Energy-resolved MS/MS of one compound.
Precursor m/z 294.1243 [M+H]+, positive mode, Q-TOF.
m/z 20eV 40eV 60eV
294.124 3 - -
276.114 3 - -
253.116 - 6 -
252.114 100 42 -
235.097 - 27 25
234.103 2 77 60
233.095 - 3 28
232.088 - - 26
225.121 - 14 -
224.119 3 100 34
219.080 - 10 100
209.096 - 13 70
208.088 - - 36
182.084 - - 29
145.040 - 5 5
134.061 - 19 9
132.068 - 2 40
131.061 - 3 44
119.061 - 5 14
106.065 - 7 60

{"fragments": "252.114 C15H14N3O+, 234.103 C15H12N3+, 232.088 C15H10N3+, 224.119 C14H14N3+, 208.088 C13H10N3+, 134.061 C8H8NO+, 131.061 C8H7N2+, 119.061 C7H7N2+", "formula": "C17H15N3O2", "smiles": "CC(=O)Nc1c(C)cccc1-c1nc2ccccc2nc1O"}
